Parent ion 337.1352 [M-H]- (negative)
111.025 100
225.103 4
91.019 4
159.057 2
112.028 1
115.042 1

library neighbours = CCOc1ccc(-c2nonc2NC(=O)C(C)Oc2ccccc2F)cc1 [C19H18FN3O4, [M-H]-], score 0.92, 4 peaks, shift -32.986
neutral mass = 338.1431
formula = C20H19FN2O2
smiles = O=C(c1cccc2cc[nH]c12)N1CCCC1COc1ccc(F)cc1
name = 7-{2-[(4-fluorophenoxy)methyl]pyrrolidine-1-carbonyl}-1H-indole
instrument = Bruker timsTOF Pro 2
collision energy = 40 eV
ccs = 177.7
